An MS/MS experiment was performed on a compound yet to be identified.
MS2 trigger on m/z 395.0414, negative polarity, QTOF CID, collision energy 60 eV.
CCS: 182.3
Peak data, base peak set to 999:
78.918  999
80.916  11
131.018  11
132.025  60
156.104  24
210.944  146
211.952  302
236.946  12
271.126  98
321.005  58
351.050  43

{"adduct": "[M-H]-", "neutral_mass": "396.0485", "precursor_ion": "C17H17BrFN2O3-", "fragments": "351.050 C16H17BrFN2O-, 321.005 C14H11BrFN2O-, 271.126 C16H16FN2O-, 211.952 C8H4BrFN-, 132.025 C8H3FN-, 78.918 Br-", "neutral_losses": "CO2 (carbon dioxide) to 351.050, C3H6O2 (C3H6O2 (methyl acetate or propionic acid)) to 321.005", "formula": "C17H18BrFN2O3", "smiles": "O=C(O)CCC1CCCN(C(=O)c2cc3c(F)cc(Br)cc3[nH]2)C1"}
